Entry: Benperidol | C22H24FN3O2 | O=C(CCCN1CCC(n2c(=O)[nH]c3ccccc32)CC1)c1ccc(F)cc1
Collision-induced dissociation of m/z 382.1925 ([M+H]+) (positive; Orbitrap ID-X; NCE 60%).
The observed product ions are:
123.0238	100	C7H4FO+
165.0709	22	C10H10FO+
113.0394	2
